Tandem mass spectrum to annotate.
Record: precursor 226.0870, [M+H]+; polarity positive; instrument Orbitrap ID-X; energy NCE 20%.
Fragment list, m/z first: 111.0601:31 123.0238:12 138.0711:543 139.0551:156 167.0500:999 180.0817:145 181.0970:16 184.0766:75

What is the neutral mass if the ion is [M+H]+? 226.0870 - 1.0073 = 225.0797 Da.
Got 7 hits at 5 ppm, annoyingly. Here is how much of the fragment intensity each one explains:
C7H11N7S +0.3 ppm, 0%
C9H14F3NS -0.8 ppm, 2%
C11H12FNO3 -1.8 ppm, 99%
C6H13ClFN5O +2.0 ppm, 4%
C5H13FN5O2P +2.8 ppm, 83%
C11H12FNO3 explains the most fragment signal, so it is taken as the formula (-1.8 ppm, 6 rings plus double bonds).
Major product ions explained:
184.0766 C9H11FNO2+, loss of ketene (C2H2O)
180.0817 C10H11FNO+, loss of formic acid (or H2O + CO) (CH2O2)
167.0500 C9H8FO2+, loss of C2H5NO
139.0551 C8H8FO+, loss of C3H5NO2
138.0711 C8H9FN+, loss of C3H4O3
111.0601 C7H8F+, loss of C4H5NO3
Pieces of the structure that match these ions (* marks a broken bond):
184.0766 *NC(C(=O)O)c1ccc(F)c(C)c1
180.0817 *C(NC(C)=O)c1ccc(F)c(C)c1
167.0500 *C(C(=O)O)c1ccc(F)c(C)c1
138.0711 *NC(*)c1ccc(F)c(C)c1
Formula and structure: C11H12FNO3; CC(=O)NC(C(=O)O)c1ccc(F)c(C)c1
